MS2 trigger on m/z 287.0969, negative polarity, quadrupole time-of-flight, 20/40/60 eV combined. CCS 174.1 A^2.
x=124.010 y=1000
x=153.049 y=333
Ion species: [M-H]-. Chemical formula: C14H16N4OS. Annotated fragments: 153.049 C7H9N2S-, 124.010 C5H4N2S-. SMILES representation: CCSc1ccc(NC(=O)NCc2ccccn2)cn1.
